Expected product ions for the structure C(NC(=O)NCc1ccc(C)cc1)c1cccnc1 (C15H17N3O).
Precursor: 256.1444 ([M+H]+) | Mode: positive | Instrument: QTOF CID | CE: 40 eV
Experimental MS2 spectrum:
135.0560 = 100; 93.0580 = 34; 92.0499 = 10; 105.0703 = 9; 109.0769 = 4; 107.0608 = 3;
80.0501 = 2
Ion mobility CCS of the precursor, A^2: 162.1
